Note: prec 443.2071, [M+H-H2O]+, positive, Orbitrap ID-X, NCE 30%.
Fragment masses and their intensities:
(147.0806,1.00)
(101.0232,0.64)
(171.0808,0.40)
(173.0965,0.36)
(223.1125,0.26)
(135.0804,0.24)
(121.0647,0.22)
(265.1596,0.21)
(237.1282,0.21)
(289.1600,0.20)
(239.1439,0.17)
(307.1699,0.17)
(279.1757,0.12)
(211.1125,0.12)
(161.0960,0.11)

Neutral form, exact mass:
460.2097
Assigned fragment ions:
171.0808 C12H11O+; 147.0806 C10H11O+; 101.0232 C4H5O3+
Formula:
C25H32O8
Can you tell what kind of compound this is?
Lipids and lipid-like molecules > Steroids and steroid derivatives > Pregnane steroids
Can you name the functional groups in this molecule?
carboxylic acid; ester; ketone; alcohol; steroid-type tetracycle
Propose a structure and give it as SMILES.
CC12CC(O)C3C(CCC4=CC(=O)C=CC43C)C1CCC2(O)C(=O)COC(=O)CCC(=O)O
What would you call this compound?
Prednisolone hemisuccinate
